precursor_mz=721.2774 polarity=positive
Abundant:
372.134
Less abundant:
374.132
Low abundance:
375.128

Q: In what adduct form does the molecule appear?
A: [2M+Na]+
Q: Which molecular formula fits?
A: C15H22F3N3OS
Q: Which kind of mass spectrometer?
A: Bruker timsTOF Pro 2
Q: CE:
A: 40 eV
Q: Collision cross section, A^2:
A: 266.9
